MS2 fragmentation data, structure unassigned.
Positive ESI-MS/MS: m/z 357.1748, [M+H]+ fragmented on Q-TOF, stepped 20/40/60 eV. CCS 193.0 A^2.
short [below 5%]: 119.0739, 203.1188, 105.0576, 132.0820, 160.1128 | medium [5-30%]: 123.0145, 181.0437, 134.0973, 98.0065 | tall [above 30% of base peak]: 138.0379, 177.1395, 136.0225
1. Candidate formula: C19H24N4OS
2. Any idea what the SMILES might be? Cc1cccc(N2CCN(C(=O)NC(c3nccs3)C3CC3)CC2)c1
